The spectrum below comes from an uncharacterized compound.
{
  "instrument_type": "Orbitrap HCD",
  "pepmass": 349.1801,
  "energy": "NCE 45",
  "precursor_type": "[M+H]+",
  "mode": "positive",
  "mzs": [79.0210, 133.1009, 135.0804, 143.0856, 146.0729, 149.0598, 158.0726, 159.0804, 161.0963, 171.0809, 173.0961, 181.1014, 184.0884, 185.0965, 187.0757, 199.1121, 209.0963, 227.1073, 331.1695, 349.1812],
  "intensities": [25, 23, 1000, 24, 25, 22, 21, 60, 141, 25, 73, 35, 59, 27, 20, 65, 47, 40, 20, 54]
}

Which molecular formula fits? C23H24O3. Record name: Pentagamavunon-1. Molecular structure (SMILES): Cc1cc(C=C2CCC(=Cc3cc(C)c(O)c(C)c3)C2=O)cc(C)c1O.
